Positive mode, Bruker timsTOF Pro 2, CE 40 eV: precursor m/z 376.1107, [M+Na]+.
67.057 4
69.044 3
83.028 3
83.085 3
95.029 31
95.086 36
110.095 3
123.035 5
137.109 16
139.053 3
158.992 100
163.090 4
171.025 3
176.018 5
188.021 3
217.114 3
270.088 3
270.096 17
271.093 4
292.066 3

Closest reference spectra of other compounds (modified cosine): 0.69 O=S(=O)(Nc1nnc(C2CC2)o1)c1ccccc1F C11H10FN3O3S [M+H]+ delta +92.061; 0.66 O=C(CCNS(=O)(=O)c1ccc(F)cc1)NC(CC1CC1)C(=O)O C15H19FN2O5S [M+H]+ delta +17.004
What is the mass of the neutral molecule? 353.1209
Best-fit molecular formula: C16H20FN3O3S
Which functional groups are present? sulfonamide, benzene ring, aryl fluoride
Molecular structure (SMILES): Cc1nc(C2(NS(=O)(=O)c3ccccc3F)CCCCCC2)no1
